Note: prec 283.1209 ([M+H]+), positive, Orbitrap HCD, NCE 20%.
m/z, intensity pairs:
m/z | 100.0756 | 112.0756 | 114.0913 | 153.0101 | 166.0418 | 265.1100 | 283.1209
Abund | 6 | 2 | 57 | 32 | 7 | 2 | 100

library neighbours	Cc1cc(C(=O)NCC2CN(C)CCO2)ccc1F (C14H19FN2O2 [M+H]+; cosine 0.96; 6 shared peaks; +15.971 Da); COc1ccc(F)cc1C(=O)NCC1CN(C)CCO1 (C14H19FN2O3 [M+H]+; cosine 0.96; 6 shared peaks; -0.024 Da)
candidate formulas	C14H19ClN2O2 (+0.4 ppm), C13H19N2O3P (+1.0 ppm), C9H16F2N4O4 (-1.2 ppm), C8H14N10S (+4.5 ppm), C12H23FO2S2 (+4.5 ppm); 12 CHNOPSFCl formulas within 5 ppm
formula	C14H19ClN2O2
smiles	Cc1ccc(C(=O)NCC2CN(C)CCO2)cc1Cl
name	3-chloro-4-methyl-N-[(4-methylmorpholin-2-yl)methyl]benzamide
